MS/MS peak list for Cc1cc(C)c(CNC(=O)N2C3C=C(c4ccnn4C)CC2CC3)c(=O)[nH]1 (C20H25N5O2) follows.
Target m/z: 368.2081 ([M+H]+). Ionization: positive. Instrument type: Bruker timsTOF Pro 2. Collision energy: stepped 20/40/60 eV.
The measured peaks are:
91.0551[4%]
93.0578[4%]
95.0610[4%]
108.0813[10%]
136.0761[100%]
147.0922[6%]
173.1077[14%]
179.0818[16%]
190.1344[45%]
368.2087[4%]
